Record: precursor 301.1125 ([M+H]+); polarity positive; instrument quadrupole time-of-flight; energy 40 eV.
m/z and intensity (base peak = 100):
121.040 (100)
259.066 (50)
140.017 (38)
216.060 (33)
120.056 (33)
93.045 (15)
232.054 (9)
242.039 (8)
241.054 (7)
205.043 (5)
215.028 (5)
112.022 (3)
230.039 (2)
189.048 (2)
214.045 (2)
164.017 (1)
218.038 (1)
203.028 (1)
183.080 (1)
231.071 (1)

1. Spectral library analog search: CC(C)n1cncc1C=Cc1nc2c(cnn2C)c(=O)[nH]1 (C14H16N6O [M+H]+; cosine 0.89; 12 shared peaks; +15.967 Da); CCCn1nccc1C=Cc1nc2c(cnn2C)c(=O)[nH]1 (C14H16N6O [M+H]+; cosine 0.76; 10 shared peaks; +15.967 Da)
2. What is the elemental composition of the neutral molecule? C15H16N4OS
3. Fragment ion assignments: 259.066 C12H11N4OS+; 242.039 C12H8N3OS+; 93.045 C5H5N2+
4. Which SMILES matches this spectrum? Cc1csc2[nH]c(C=Cc3cncn3C(C)C)nc(=O)c12
